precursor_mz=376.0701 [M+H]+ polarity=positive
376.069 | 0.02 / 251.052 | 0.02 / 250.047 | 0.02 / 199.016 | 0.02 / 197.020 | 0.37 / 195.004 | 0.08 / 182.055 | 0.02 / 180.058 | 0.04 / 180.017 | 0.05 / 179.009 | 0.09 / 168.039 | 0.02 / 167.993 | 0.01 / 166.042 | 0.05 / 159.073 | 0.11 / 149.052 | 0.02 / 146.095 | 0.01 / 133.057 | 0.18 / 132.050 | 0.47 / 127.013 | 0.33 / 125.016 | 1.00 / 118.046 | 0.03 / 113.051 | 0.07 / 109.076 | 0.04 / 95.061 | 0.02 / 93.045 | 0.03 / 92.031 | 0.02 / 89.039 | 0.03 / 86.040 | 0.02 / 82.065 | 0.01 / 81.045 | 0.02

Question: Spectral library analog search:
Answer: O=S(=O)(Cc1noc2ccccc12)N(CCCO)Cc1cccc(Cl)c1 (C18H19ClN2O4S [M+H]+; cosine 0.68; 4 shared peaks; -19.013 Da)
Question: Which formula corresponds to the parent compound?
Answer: C15H16ClF2N3O2S
Question: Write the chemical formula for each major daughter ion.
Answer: 195.004 C5H5F2N2O2S+, 133.057 C5H7F2N2+, 113.051 C5H6FN2+
Question: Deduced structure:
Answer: O=S(=O)(c1cnn(CC(F)F)c1)N(Cc1ccc(Cl)cc1)C1CC1
Question: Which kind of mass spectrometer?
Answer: Bruker timsTOF Pro 2
Question: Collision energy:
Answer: 40 eV
Question: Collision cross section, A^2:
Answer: 175.0
